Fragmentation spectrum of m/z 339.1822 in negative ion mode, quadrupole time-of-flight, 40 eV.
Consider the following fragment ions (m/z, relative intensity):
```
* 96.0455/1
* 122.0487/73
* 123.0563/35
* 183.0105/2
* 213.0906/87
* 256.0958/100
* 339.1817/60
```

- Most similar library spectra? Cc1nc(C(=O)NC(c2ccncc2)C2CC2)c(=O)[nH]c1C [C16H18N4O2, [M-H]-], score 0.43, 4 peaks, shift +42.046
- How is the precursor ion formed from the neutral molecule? [M-H]-
- Empirical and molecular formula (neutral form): C19H24N4O2
- Annotated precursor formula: C19H23N4O2-
- Tentative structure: Cc1nc(C(=O)NC(c2cccnc2)C2CCCCC2)c(=O)[nH]c1C
